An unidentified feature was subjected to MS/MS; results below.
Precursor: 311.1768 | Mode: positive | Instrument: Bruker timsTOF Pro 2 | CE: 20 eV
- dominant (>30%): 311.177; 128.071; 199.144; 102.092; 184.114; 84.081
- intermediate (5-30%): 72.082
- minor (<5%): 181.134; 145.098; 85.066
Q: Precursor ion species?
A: [M+H]+
Q: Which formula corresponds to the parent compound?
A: C16H23FN2O3
Q: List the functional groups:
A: alcohol, urea, benzene ring, piperidine, aryl fluoride
Q: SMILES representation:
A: CCC(CNC(=O)N1CCCC(O)C1)Oc1ccccc1F
